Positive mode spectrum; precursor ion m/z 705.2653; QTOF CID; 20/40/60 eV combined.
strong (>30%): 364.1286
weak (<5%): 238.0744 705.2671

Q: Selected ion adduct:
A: [2M+Na]+
Q: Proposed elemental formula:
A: C18H19N3O4
